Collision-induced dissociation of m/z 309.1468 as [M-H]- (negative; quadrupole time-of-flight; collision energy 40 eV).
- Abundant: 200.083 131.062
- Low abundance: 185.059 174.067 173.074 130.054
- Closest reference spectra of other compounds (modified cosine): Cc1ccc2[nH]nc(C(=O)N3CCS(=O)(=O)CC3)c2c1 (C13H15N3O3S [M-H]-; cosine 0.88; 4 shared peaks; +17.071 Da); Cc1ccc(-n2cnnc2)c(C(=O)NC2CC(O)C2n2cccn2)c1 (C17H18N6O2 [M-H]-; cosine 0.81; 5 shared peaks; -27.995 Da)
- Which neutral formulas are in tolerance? C16H18N6O (-0.4 ppm), C18H21F3O (-1.2 ppm), C13H27O6P (-1.4 ppm), C11H18F4N6 (+3.8 ppm), C9H23N6O4P (+7.2 ppm); 30 CHNOPSFCl formulas within 10 ppm
- Give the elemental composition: C16H18N6O
- Fragment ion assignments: 200.083 C11H10N3O-, 174.067 C9H8N3O-, 173.074 C10H9N2O-, 131.062 C8H7N2-, 130.054 C8H6N2-
- Deduced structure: CCc1nnc2n1CCN(C(=O)c1cc(C)cc3c[nH]nc13)C2
- Common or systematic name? 7-{3-ethyl-5H,6H,7H,8H-[1,2,4]triazolo[4,3-a]pyrazine-7-carbonyl}-5-methyl-2H-indazole
